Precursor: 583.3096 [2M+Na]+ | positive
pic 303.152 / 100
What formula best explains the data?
C15H24N2OS
What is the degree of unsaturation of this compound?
5
Which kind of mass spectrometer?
Bruker timsTOF Pro 2
Energy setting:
20 eV
Collision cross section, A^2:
245.3
